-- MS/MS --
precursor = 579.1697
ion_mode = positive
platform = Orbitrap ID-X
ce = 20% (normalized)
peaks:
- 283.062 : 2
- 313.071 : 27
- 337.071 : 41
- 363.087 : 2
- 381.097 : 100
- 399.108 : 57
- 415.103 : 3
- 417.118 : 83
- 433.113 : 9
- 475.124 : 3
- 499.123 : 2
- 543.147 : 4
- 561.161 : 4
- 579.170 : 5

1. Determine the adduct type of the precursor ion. [M+H]+
2. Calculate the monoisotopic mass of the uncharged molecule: 578.1636
3. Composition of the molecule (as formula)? C27H30O14
4. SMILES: CC1OC(Oc2cc(O)c3c(=O)cc(-c4ccc(O)cc4)oc3c2C2OC(CO)C(O)C(O)C2O)C(O)C(O)C1O
